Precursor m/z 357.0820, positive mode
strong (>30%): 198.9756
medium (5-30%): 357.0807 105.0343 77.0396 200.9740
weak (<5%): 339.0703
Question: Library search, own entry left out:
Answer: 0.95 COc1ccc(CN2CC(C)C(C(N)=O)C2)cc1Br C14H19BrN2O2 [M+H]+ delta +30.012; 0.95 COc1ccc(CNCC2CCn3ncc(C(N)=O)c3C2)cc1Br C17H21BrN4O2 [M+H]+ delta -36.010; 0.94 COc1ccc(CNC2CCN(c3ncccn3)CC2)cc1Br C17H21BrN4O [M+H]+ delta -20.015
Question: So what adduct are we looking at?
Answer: [M+H]+
Question: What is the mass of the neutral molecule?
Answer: 356.0736
Question: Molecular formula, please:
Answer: C15H21BrN2O3
Question: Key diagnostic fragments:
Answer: 77.0396 = phenyl
Question: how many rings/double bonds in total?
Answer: 6
Question: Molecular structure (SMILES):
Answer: COc1ccc(CN2CCCC(O)(CC(N)=O)C2)cc1Br
Question: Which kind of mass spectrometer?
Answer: Bruker timsTOF Pro 2
Question: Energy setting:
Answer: stepped 20/40/60 eV
Question: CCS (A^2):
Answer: 176.2
